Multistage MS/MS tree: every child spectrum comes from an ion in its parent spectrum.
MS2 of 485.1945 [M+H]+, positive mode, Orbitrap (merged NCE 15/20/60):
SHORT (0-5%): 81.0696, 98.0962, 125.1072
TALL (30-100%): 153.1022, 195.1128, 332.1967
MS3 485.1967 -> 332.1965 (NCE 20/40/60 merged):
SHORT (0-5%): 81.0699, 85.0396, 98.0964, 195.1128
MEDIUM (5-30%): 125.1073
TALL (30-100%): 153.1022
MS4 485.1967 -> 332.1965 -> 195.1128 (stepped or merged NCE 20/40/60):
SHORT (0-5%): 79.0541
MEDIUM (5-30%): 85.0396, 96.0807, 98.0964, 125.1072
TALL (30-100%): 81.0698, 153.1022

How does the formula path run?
C25H30ClN4O4+ -(C7H4ClNO)-> C18H26N3O3+ -(C8H11NO)-> C10H15N2O2+
- Empirical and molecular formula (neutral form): C25H29ClN4O4
- Structure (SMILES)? CCOc1ccc(NC(=O)CC2C(=O)NC3CCCCC3N2C(=O)Nc2cccc(Cl)c2)cc1
- Molecule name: N-(3-chlorophenyl)-2-[2-(4-ethoxyanilino)-2-oxoethyl]-3-oxooctahydro-1(2H)-quinoxalinecarboxamide
